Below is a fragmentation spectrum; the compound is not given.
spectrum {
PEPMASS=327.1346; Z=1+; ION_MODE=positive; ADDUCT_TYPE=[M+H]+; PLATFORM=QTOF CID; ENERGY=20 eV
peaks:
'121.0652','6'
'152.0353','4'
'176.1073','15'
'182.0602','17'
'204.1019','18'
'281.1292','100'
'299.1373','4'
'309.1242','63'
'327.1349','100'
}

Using [M+H]+, the arithmetic 327.1346 - 1.0073 gives 326.1273 Da for M.
55 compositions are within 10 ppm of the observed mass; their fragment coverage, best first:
C9H20FN6O4P +1.7 ppm, 89%
C18H18N2O4 +2.0 ppm, 89%
C10H20ClFN6O3 +1.2 ppm, 88%
Result: C18H18N2O4 (+2.0 ppm, RDBE 11). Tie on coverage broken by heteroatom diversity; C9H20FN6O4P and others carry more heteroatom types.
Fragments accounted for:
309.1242 C18H17N2O3+, loss of water (H2O)
299.1373 C17H19N2O3+, loss of carbon monoxide (CO)
281.1292 C17H17N2O2+, loss of formic acid (or H2O + CO) (CH2O2)
204.1019 C12H14NO2+, loss of C6H5NO2
176.1073 C11H14NO+, loss of C7H5NO3
152.0353 C7H6NO3+, loss of C11H13NO
121.0652 C8H9O+, loss of C10H10N2O3
Result: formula C18H18N2O4, SMILES CC1CN(C(=O)c2ccc(C(=O)O)nc2)C(c2ccccc2)CO1
